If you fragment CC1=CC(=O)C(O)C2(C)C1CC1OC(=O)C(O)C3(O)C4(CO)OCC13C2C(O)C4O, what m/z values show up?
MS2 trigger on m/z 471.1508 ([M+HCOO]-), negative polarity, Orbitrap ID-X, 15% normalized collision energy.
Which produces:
377.1243 3 C19H21O8-
389.1239 4 C20H21O8-
407.1343 100 C20H23O9-
425.1448 13 C20H25O10-
